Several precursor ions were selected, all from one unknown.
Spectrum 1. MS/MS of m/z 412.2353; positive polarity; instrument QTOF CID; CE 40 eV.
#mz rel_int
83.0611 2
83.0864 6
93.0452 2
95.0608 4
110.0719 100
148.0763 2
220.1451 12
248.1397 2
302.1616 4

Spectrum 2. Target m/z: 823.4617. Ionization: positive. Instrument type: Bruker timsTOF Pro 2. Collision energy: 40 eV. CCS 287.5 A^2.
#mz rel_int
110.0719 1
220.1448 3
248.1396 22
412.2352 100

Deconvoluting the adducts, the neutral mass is 411.2280 from 412.2353 as [M+H]+, 411.2272 from 823.4617 as [2M+H]+.
From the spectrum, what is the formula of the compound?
C22H29N5O3
What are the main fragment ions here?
from the [2M+H]+ precursor, 412.2352 C22H30N5O3+; 248.1396 C13H18N3O2+; 220.1448 C12H18N3O+
Which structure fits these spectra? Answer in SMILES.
CNC(=O)c1cccc(CNC(=O)C(Cc2c[nH]cn2)NC(=O)C2CCCCC2)c1
Known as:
3-{[(2S)-2-(cyclohexylformamido)-3-(1H-imidazol-4-yl)propanamido]methyl}-N-methylbenzamide
